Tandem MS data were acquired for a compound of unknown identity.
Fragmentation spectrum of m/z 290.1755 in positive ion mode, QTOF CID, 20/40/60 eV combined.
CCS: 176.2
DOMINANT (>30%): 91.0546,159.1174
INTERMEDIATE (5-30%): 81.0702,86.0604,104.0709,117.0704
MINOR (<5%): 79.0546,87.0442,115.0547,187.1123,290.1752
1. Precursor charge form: [M+H]+
2. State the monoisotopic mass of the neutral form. 289.1678
3. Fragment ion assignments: 159.1174 C12H15+; 91.0546 C7H7+; 86.0604 C4H8NO+
4. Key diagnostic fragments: 91.0546 = benzyl/tropylium
5. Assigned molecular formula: C17H23NO3
6. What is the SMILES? O=C(O)CCCNC(=O)C1CCC(c2ccccc2)CC1
